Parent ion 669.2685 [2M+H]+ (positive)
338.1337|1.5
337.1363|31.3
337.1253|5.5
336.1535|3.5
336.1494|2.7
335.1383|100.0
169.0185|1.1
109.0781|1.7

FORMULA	C15H19ClN6O
FRAGMENTS	335.1383 C15H20ClN6O+
GROUPS	amide; primary amine; pyrrolidine; imidazole; pyrazole; aryl chloride
SMILES	Cn1cncc1C1CN(C(=O)c2[nH]nc(C3CC3)c2Cl)CC1N
INSTRUMENT	Bruker timsTOF Pro 2
COLLISION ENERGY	40 eV
CCS	250.2
